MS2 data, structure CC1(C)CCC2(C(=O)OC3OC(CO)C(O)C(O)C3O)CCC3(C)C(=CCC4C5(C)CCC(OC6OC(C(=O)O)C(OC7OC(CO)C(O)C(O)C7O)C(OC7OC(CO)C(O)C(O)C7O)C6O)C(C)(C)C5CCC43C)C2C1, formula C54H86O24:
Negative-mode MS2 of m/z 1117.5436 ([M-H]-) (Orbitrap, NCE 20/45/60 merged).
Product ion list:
71.013 <96>
89.024 <67>
101.024 <64>
113.024 <100>
